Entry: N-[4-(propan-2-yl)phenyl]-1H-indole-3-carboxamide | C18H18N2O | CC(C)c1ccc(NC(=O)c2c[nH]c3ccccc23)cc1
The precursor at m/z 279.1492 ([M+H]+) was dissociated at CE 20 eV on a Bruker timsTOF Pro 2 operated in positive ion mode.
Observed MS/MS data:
94.0658[20] C6H8N+
118.0659[19] C8H8N+
136.1128[30] C9H14N+
144.0452[56] C9H6NO+
237.1022[10] C15H13N2O+
279.1496[100] C18H19N2O+
Ion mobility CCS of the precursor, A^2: 171.8
